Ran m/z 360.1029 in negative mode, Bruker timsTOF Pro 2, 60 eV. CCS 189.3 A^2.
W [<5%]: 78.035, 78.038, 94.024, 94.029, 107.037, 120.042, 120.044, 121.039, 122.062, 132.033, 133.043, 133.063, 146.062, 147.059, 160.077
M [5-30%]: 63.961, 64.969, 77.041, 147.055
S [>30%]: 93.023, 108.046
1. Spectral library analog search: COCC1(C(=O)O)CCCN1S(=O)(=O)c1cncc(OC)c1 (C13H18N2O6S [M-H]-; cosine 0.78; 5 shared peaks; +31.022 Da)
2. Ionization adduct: [M-H]-
3. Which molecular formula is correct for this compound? C17H19N3O4S
4. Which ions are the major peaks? 108.046 C6H6NO-; 93.023 C5H3NO-; 77.041 C6H5-; 64.969 HO2S-; 63.961 O2S-
5. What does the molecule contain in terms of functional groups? amide; methoxy; sulfonamide; benzene ring; pyridine
6. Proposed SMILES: COc1cc(CNS(=O)(=O)C2CN(C(=O)c3ccccc3)C2)ccn1
